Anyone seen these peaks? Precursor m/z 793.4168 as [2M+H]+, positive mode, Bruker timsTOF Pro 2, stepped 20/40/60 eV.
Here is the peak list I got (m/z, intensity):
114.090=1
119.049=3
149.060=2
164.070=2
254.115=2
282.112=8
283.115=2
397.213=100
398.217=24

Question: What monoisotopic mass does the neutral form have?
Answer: 396.2049
Question: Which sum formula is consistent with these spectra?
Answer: C23H28N2O4
Question: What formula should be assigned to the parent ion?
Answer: C46H57N4O8+
Question: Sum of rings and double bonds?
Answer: 11
Question: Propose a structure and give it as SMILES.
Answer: CC1CN(Cc2ccc(C(=O)NCc3ccc4c(c3)OCCO4)cc2)CC(C)O1
